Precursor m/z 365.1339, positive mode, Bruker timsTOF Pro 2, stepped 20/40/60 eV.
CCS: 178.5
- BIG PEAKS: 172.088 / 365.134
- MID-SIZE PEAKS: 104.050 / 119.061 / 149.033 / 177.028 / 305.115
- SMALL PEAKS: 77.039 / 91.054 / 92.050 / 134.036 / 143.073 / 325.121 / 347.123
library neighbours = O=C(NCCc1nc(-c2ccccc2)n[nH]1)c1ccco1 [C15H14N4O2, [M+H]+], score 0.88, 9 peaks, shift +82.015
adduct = [M+H]+
neutral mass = 364.1259
candidate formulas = C16H15F3N6O (+1.9 ppm), C12H26ClFN2O5S (+8.6 ppm), C17H29ClO2S2 (-8.6 ppm); 114 CHNOPSFCl formulas within 10 ppm
formula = C16H15F3N6O
fragments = 305.115 C16H13N6O+; 177.028 C6H4F3N2O+; 149.033 C5H4F3N2+
rdbe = 11
smiles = n1c(C(=O)NCCc2nc(-c3ccccc3)n[nH]2)c(C(F)(F)F)cn1C
